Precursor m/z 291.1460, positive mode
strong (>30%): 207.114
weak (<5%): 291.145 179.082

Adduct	[M+H]+
Formula	C14H18N4O3
Smiles	C1CN(Cc2cccc(OC)n2)C(c2nc(C)no2)CO1
Instrument	Bruker timsTOF Pro 2
Collision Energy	20 eV
Ccs	162.4
